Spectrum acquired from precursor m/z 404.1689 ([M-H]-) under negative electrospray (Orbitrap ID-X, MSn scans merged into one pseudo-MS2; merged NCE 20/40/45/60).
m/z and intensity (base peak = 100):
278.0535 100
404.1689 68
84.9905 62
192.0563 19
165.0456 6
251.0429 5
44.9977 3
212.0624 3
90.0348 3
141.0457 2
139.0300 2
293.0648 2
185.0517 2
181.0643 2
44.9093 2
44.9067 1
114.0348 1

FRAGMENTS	192.0563 C12H6N3-; 84.9905 CF3O-
FORMULA	C20H22F3N5O
RDBE	11
GROUPS	tertiary amine, benzene ring, piperidine, imidazole, trifluoromethyl
SMILES	CN1CCC(CNc2ccc3ncc(-c4cccc(OC(F)(F)F)c4)n3n2)CC1
